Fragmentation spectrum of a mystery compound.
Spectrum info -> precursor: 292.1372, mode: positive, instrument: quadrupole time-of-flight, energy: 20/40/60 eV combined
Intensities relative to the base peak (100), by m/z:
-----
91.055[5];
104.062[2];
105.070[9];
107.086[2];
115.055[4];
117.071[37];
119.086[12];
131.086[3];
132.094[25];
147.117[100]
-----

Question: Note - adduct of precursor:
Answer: [M+H]+
Question: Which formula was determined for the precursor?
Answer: C16H22NO2S+
Question: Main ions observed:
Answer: 147.117 C11H15+; 132.094 C10H12+; 119.086 C9H11+; 117.071 C9H9+; 115.055 C9H7+; 91.055 C7H7+
Question: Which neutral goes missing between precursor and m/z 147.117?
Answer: C5H7NO2S
Question: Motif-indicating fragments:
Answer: 91.055 = benzyl/tropylium
Question: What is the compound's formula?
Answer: C16H21NO2S
Question: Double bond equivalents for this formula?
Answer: 7
Question: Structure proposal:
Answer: Cc1cc(CS(=O)Cc2ccc(C(C)(C)C)cc2)no1
